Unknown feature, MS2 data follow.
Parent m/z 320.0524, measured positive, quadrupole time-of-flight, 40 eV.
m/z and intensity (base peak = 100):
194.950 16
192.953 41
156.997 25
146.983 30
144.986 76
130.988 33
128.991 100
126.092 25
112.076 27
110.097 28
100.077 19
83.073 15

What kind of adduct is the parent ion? [M+H]+. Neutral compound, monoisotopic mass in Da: 319.0445. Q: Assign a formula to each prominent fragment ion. 192.953 C6H3ClFO2S+, 156.997 C6H5O3S+, 128.991 C6H3ClF+, 112.076 C6H10NO+, 110.097 C7H12N+. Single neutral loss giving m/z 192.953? C7H13NO. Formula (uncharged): C13H15ClFNO3S. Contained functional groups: sulfonamide, benzene ring, pyrrolidine, aryl fluoride, aryl chloride. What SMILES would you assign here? C=CCOC1CCN(S(=O)(=O)c2c(F)cccc2Cl)C1. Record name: 1-(2-chloro-6-fluorobenzenesulfonyl)-3-(prop-2-en-1-yloxy)pyrrolidine.
